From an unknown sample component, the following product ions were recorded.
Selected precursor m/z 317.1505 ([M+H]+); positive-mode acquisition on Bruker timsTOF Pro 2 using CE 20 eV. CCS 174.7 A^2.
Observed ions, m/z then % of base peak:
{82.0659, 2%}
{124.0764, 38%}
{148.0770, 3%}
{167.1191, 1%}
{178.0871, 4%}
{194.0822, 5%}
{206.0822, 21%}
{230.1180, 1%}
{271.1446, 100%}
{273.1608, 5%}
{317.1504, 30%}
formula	C17H20N2O4
smiles	CC(C)c1cnc(CN2CCOc3ccccc3C2C(=O)O)o1
name	4-{[5-(propan-2-yl)-1,3-oxazol-2-yl]methyl}-2,3,4,5-tetrahydro-1,4-benzoxazepine-5-carboxylic acid
